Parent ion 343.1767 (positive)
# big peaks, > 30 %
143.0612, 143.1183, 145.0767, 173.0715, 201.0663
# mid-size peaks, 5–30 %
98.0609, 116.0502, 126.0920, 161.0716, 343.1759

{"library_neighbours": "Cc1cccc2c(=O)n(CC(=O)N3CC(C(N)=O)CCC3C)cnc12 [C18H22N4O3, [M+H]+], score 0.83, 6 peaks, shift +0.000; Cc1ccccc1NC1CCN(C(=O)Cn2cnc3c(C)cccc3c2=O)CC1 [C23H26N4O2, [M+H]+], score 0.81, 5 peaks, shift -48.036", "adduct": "[M+H]+", "formula": "C18H22N4O3", "smiles": "N#Cc1c2c(cn(CC(=O)NCCCN3CCCC3=O)c1=O)CCC2", "instrument": "Bruker timsTOF Pro 2", "collision_energy": "20/40/60 eV combined", "ccs": "178.9"}
